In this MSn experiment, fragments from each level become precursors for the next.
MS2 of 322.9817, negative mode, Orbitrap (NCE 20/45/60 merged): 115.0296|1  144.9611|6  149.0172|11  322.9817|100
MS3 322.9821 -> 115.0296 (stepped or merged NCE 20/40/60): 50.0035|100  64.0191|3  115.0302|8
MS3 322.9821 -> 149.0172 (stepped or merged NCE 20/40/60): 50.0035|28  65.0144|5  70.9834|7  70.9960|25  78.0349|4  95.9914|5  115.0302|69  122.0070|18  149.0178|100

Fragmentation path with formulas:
C14H9Cl2N2OS- -(C7H4Cl2O)-> C7H5N2S-
1. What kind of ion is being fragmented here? [M-H]-
2. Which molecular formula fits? C14H10Cl2N2OS
3. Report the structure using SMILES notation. Cc1sc(NC(=O)c2ccc(Cl)cc2Cl)c(C#N)c1C
4. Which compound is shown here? 2,4-dichloro-N-(3-cyano-4,5-dimethylthiophen-2-yl)benzamide
